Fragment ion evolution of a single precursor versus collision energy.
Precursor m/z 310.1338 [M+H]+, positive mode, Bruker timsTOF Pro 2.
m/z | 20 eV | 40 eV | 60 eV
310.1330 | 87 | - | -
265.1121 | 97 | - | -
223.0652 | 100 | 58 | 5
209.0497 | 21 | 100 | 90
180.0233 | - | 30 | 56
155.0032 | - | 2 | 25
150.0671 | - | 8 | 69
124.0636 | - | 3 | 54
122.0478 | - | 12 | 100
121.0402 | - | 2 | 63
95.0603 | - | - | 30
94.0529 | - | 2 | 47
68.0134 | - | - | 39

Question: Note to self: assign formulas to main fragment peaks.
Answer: 265.1121 C12H17N4OS+, 223.0652 C9H11N4OS+, 209.0497 C8H9N4OS+, 180.0233 C7H6N3OS+, 95.0603 C5H7N2+, 94.0529 C5H6N2+, 68.0134 C3H2NO+
Question: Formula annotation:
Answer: C13H19N5O2S
Question: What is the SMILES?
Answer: CCCCN(CC(N)=O)c1nn2c(=O)cc(CC)nc2s1
